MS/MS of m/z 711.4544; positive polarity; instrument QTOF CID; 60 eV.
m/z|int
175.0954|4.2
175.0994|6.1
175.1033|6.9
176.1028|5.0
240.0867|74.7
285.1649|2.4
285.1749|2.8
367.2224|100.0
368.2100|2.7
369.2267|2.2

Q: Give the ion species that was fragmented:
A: [2M+Na]+
Q: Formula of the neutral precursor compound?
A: C18H28N6O
Q: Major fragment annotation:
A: 367.2224 C18H28N6NaO+; 240.0867 C10H11N5NaO+; 175.0994 C9H11N4+
Q: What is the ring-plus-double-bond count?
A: 8
Q: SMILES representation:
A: c1cn(C)c(C(NC(=O)NC2(C)C(C)(C)C2(C)C)c2nccn2C)n1
